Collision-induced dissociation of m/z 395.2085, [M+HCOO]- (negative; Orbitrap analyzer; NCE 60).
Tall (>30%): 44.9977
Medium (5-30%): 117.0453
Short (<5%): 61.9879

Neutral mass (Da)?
350.2107
Which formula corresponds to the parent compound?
C21H26N4O
Which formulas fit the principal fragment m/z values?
117.0453 C7H5N2-
Structure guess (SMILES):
CC(C)(C)C(N)C(=O)NCc1cccc(Cn2cnc3ccccc32)c1
